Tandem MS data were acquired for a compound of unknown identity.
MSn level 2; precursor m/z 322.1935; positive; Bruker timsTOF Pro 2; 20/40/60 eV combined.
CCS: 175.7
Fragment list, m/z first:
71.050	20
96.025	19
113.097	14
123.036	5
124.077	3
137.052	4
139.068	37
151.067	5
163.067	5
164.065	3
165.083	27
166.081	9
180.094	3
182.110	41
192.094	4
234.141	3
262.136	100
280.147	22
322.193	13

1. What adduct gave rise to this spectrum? [M+H]+
2. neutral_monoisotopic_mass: 321.1853
3. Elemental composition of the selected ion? C17H25FN3O2+
4. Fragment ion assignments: 262.136 C14H17FN3O+; 182.110 C9H13FN3+; 139.068 C7H8FN2+
5. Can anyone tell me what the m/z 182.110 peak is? C9H13FN3+
6. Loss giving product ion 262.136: C3H8O
7. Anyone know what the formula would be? C17H24FN3O2
8. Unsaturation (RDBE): 7
9. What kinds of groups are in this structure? amide; pyridine; piperazine; aryl fluoride
10. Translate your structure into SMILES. CC(C)OC1(C(=O)N2CCN(c3cccc(F)n3)CC2)CCC1
